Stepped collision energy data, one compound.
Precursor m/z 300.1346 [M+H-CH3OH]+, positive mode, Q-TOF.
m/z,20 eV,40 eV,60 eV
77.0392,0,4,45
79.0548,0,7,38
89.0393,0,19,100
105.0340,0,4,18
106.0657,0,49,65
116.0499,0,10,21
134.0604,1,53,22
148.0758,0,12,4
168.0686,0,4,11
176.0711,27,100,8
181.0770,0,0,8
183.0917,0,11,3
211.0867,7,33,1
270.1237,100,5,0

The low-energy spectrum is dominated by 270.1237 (C15H16N3O2+), the high-energy spectrum by 89.0393 (C7H5+).
{"formula": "C17H21N3O4", "smiles": "COC1(c2noc(-c3ccc(CNC(C)=O)cc3)n2)CCOCC1"}
